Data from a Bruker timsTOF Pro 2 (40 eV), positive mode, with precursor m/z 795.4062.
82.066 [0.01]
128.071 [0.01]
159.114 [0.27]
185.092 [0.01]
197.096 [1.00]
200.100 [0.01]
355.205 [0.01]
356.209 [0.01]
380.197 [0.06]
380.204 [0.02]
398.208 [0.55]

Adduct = [2M+H]+
Formula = C22H27N3O4
Smiles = CNC(=O)CC1CN(C(=O)NCc2ccc(-c3cccc(OC)c3)cc2)CC1O
